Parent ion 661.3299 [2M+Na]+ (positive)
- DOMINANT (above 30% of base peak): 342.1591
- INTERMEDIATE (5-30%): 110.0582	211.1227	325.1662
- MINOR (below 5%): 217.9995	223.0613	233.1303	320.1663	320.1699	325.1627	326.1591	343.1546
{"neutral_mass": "319.1696", "formula": "C17H22FN3O2", "smiles": "Cc1ccc(F)cc1NC(=O)C(C)N(C)Cc1c(C)noc1C", "instrument": "Bruker timsTOF Pro 2", "collision_energy": "stepped 20/40/60 eV", "ccs": "241.0"}
